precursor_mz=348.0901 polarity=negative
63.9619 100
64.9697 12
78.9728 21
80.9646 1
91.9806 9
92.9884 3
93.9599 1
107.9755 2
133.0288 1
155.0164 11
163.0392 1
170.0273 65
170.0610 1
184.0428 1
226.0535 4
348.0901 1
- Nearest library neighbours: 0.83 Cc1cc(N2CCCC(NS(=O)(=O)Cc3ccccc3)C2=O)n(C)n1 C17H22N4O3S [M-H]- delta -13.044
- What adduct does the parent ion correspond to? [M-H]-
- Best-fit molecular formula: C17H19NO5S
- Best-matching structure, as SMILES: CC(O)(CNS(=O)(=O)Cc1ccccc1)c1ccc2c(c1)OCO2
- Instrument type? Orbitrap ID-X
- Collision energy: 45% (normalized)
